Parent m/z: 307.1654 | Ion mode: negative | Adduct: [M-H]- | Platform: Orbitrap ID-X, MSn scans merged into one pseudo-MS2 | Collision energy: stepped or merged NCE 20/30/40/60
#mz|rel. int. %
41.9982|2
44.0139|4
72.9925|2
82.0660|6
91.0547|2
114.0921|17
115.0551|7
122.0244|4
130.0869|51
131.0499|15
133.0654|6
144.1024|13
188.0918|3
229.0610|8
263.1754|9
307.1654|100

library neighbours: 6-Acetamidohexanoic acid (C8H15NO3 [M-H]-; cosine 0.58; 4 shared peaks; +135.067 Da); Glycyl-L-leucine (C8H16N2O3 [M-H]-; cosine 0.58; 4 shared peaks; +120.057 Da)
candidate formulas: C14H26F2N2OS (-2.3 ppm), C16H24N2O4 (-3.0 ppm), C16H30ClFS (-4.5 ppm); 10 CHNOPSFCl formulas within 5 ppm
formula: C16H24N2O4
fragments: 263.1754 C15H23N2O2-; 144.1024 C7H14NO2-; 131.0499 C9H7O-; 130.0869 C6H12NO2-; 114.0921 C6H12NO-
neutral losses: CO2 (carbon dioxide) to 263.1754
rdbe: 6
groups: carboxylic acid; amide; alcohol; primary amine; benzene ring
smiles: CC(C)CC(NC(=O)C(O)C(N)Cc1ccccc1)C(=O)O
name: Bestatin
